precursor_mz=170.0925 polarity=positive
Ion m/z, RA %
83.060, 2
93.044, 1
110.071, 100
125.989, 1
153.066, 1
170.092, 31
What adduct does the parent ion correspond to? [M+H]+
Neutral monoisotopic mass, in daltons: 169.0851
Candidate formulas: C7H11N3O2 (+0.6 ppm)
Neutral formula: C7H11N3O2
What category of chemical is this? Organic acids and derivatives > Carboxylic acids and derivatives
Structure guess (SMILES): COC(=O)C(N)Cc1cnc[nH]1
What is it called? Histidine methyl ester
Instrument: Orbitrap ID-X
Which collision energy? 20% (normalized)
